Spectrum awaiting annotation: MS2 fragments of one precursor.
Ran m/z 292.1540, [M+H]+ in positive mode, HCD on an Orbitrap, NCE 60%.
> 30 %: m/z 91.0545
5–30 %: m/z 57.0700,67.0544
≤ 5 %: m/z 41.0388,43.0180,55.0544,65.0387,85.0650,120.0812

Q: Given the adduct [M+H]+, what is the neutral mass? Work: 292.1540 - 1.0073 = 291.1467 Da.
Neutral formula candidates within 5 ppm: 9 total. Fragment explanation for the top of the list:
C14H23F2NOS -0.4 ppm, 100%
C16H21NO4 -1.1 ppm, 100%
C10H22N5O3P +2.4 ppm, 100%
C9H21N7O2S -3.5 ppm, 100%
C9H18FN7O3 +4.1 ppm, 100%
Tied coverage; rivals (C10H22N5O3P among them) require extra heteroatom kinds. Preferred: C16H21NO4, -1.1 ppm, RDBE 7.
Candidate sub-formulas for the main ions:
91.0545 C7H7+, loss of C9H15NO4; benzyl/tropylium
85.0650 C5H9O+, loss of C11H13NO3
67.0544 C5H7+, loss of C11H15NO4
57.0700 C4H9+, loss of C12H13NO4; butyl cation
43.0180 C2H3O+, loss of C14H19NO3
Substructures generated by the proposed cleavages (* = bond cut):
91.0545 *Cc1ccccc1
85.0650 *C1CCOCC1
Structure: O=C(O)CCN(Cc1ccccc1)C(=O)C1CCOCC1 (C16H21NO4).
